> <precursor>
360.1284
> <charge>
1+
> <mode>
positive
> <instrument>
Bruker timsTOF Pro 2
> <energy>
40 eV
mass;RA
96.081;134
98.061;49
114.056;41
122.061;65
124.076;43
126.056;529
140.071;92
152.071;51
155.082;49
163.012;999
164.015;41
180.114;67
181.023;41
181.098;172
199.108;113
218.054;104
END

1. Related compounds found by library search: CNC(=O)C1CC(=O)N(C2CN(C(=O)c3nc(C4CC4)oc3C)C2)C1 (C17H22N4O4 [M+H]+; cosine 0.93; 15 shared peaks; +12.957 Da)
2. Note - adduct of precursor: [M+H]+
3. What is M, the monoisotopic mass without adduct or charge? 359.1205
4. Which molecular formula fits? C14H16F3N5O3
5. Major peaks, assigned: 218.054 C8H7F3N3O+, 163.012 C5H2F3N2O+, 124.076 C7H10NO+, 122.061 C7H8NO+, 114.056 C5H8NO2+, 98.061 C5H8NO+, 96.081 C6H10N+
6. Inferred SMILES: O=C(NC)C1CC(=O)N(C2CN(C(=O)c3nc[nH]c3C(F)(F)F)C2)C1
